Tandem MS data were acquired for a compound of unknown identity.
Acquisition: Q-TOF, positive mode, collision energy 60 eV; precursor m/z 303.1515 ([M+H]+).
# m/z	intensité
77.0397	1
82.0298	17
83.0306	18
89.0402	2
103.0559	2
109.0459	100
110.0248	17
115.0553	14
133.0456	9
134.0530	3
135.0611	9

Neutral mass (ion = [M+H]+): 303.1515 - 1.0073 = 302.1442 Da.
34 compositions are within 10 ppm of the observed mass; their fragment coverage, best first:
C17H19FN2O2 +3.9 ppm, 100%
C10H16F2N8O +9.0 ppm, 91%
C14H20F2N2O3 +0.1 ppm, 88%
C14H23FN2O2S -7.3 ppm, 88%
C22H19F -9.5 ppm, 82%
The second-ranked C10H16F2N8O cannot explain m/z 110.0248, whereas C17H19FN2O2 assigns it as C5H4NO2+.
Of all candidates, C17H19FN2O2 explains the product ions best (+3.9 ppm, RDBE 9).
Peak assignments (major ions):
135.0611 C9H8F+, loss of C8H12N2O2
133.0456 C9H6F+, loss of C8H14N2O2
110.0248 C5H4NO2+, loss of C12H16FN
109.0459 C7H6F+, loss of C10H14N2O2; fluorobenzyl
Cleavage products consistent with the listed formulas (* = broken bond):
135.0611 *CC(*)Cc1ccc(F)cc1
133.0456 *CC(*)Cc1ccc(F)cc1
110.0248 *C(=O)c1cc(C)no1
109.0459 *Cc1ccc(F)cc1
The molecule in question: 2-[(4-fluorophenyl)methyl]-1-(3-methyl-1,2-oxazole-5-carbonyl)piperidine (C17H19FN2O2), SMILES Cc1cc(C(=O)N2CCCCC2Cc2ccc(F)cc2)on1.
